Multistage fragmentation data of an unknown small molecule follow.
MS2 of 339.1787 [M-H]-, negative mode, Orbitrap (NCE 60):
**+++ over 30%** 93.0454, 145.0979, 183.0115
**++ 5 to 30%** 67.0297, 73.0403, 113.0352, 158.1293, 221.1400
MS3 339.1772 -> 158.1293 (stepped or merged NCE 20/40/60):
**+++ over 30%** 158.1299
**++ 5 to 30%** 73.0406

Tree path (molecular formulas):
C14H23N6O4- -(C7H7N3O3)-> C7H16N3O-
{"formula": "C14H24N6O4", "class": "Carboxylic acids and derivatives / Amino acids, peptides, and analogues", "smiles": "NCCCCC(NC(=O)C(Cc1cnc[nH]1)NC(=O)CN)C(=O)O", "name": "Glycylhistidyllysine"}
